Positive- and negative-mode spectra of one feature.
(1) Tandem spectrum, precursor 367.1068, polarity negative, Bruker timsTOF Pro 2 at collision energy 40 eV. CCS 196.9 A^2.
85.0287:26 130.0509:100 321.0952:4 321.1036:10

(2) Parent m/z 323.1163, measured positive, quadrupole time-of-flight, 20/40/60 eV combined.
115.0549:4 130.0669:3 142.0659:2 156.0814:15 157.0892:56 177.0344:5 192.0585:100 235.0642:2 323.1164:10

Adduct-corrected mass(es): 322.1086 from 367.1068 as [M+HCOO]-; 322.1090 from 323.1163 as [M+H]+.
Q: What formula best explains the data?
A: C16H19ClN2O3
Q: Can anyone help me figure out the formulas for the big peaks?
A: from the [M+HCOO]- precursor, 321.1036 C16H18ClN2O3-, 130.0509 C5H8NO3-, 85.0287 C4H5O2-
Q: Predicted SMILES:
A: c1cc(Cl)cc2c1c(CCNC(=O)C1(O)CCOC1)cn2C
